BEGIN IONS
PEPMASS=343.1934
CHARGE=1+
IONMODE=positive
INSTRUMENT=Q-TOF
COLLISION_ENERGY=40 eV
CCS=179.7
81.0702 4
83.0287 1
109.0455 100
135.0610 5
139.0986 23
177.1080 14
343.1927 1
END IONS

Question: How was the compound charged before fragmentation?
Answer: [M+H]+
Question: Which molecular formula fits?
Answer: C19H23FN4O
Question: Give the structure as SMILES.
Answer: Cc1nnc(NC(=O)C2(c3ccc(F)cc3)CCCCC2)n1C1CC1
Question: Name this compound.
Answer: N-(4-cyclopropyl-5-methyl-4H-1,2,4-triazol-3-yl)-1-(4-fluorophenyl)cyclohexane-1-carboxamide
